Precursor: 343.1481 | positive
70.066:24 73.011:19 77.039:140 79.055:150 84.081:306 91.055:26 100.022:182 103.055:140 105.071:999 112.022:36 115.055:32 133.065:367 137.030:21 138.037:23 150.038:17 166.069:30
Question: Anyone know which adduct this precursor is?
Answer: [M+H]+
Question: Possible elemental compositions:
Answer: C15H25ClF2O4 (-0.4 ppm), C19H22N2O2S (+1.8 ppm), C16H20F6O (-3.0 ppm); 65 CHNOPSFCl formulas within 10 ppm
Question: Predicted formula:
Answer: C19H22N2O2S
Question: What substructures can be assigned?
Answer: amide; benzene ring; piperidine; thiazole
Question: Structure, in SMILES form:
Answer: Cc1csc(C2CCCCN2C(=O)C2CCOc3ccccc32)n1
Question: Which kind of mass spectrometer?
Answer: Bruker timsTOF Pro 2
Question: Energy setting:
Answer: 60 eV
Question: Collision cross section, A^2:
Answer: 175.6
